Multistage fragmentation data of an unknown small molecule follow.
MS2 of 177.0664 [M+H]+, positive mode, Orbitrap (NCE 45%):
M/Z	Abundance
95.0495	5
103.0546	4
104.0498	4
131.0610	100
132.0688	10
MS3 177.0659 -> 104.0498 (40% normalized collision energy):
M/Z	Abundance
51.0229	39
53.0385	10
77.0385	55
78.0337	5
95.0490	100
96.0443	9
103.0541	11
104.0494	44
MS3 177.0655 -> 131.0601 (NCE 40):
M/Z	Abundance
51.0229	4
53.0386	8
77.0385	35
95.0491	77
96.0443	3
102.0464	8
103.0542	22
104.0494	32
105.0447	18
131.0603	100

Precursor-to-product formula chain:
C9H9N2O2+ -(CH2O2)-> C8H7N2+
Formula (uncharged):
C9H8N2O2
Suggested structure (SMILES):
O=C(O)Cc1ccc2cn[nH]c2c1
Library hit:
2-(1H-indazol-6-yl)acetic acid
